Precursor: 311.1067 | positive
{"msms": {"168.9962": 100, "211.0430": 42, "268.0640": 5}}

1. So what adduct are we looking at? [M+H]+
2. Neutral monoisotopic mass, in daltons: 310.0987
3. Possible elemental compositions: C14H18N2O4S (+2.2 ppm), C17H14F4O (+4.3 ppm), C12H21ClFN2O2P (-6.1 ppm); 54 CHNOPSFCl formulas within 10 ppm
4. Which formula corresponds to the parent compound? C14H18N2O4S
5. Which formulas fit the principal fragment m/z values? 268.0640 C12H14NO4S+; 211.0430 C10H11O3S+; 168.9962 C7H5O3S+
6. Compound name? 3-methyl-1-[2-(propane-2-sulfonyl)benzoyl]imidazolidin-4-one
7. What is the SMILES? CC(C)S(=O)(=O)c1ccccc1C(=O)N1CC(=O)N(C)C1
8. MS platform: Bruker timsTOF Pro 2
9. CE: 20 eV
10. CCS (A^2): 163.7
